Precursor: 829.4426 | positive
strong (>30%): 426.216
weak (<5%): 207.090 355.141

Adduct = [2M+Na]+
Neutral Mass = 403.2260
Formula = C25H29N3O2
Precursor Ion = C50H58N6NaO4+
Smiles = C1CCCN1C(=O)C(Cc1ccccc1)NC(=O)CC(C)c1c[nH]c2ccccc12
Name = 3-(1H-indol-3-yl)-N-[1-oxo-3-phenyl-1-(pyrrolidin-1-yl)propan-2-yl]butanamide
Instrument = Bruker timsTOF Pro 2
Collision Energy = 60 eV
Ccs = 285.0
